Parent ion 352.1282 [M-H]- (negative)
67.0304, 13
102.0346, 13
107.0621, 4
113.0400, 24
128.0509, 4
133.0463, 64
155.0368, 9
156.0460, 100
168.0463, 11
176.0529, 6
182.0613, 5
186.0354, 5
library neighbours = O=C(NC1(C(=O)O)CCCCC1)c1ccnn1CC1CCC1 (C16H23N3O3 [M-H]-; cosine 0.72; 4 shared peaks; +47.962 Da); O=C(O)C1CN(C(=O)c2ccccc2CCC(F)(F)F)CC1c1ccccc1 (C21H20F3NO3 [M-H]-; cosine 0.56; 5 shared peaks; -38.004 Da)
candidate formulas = C9H20ClF4N7O (+0.2 ppm), C17H18F3N3O2 (+1.0 ppm), C16H26Cl2FNO2 (+8.5 ppm), C20H15N7 (-9.7 ppm); 68 CHNOPSFCl formulas within 10 ppm
formula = C17H18F3N3O2
groups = amide, alcohol, benzene ring, pyrazole, trifluoromethyl
smiles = O=C(NC1CC(O)C1n1cccn1)c1ccccc1CCC(F)(F)F
instrument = Bruker timsTOF Pro 2
collision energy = 60 eV
ccs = 176.2
